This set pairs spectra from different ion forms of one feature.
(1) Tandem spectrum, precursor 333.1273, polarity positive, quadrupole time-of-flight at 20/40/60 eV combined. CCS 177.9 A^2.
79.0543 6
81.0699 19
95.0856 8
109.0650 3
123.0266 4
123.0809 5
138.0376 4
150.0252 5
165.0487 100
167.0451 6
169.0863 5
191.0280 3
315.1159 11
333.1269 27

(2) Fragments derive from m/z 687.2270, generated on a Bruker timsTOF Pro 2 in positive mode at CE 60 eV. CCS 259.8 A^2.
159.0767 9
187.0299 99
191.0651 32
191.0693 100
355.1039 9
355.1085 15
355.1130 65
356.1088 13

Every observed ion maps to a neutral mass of 332.1200 from 333.1273 as [M+H]+; 332.1189 from 687.2270 as [2M+Na]+.
Formula: C17H20N2O3S
Fragments: from the [2M+Na]+ precursor, 355.1085 C17H20N2NaO3S+, 187.0299 C8H8N2NaS+
Smiles: Cc1ccc2nc(NC(=O)CC3(CC(=O)O)CCCC3)sc2c1
